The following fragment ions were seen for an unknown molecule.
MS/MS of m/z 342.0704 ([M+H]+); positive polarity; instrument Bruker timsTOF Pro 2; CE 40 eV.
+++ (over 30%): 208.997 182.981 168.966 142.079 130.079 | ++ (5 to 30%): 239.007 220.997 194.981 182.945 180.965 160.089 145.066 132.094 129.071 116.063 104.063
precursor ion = C15H21BrNO3+
formula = C15H20BrNO3
rdbe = 6
groups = amide, alcohol, benzene ring, aryl bromide
smiles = CN(CCO)C(=O)C1(c2cccc(Br)c2)CCOCC1
name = 4-(3-bromophenyl)-N-(2-hydroxyethyl)-N-methyloxane-4-carboxamide
